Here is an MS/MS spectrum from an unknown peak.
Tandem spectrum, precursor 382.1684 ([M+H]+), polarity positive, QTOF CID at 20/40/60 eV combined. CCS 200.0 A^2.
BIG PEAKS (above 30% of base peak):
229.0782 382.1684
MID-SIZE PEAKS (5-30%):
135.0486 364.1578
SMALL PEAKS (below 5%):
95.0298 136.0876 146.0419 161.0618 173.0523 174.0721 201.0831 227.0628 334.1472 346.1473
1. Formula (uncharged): C20H20FN5O2
2. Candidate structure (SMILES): O=C(Nc1cc(C2CCCO2)n[nH]1)c1nn(-c2cccc(F)c2)c2c1CCC2
